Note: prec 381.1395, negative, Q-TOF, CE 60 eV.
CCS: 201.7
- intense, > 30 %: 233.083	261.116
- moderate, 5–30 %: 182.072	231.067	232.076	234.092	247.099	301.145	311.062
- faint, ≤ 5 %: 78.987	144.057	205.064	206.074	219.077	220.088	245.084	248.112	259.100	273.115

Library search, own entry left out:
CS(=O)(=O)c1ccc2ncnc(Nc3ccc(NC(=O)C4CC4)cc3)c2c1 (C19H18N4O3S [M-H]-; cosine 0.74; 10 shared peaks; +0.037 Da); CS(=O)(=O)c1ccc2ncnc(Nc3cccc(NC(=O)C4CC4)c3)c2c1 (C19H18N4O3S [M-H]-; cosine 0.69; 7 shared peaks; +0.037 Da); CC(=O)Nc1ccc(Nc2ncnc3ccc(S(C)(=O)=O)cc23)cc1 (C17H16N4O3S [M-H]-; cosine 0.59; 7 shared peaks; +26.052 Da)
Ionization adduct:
[M-H]-
Monoisotopic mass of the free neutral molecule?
382.1463
Possible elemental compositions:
C20H22N4O2S (+1.1 ppm), C15H28ClF4O2P (+4.2 ppm), C13H24F5N2O3P (+6.0 ppm), C15H25F6O2P (-7.5 ppm), C14H26F4O5S (+8.0 ppm); 113 CHNOPSFCl formulas within 10 ppm
Suggest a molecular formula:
C20H22N4O2S
Structure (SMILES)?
CS(=O)(=O)c1ccc2ncnc(Nc3cccc(NC4CCCC4)c3)c2c1
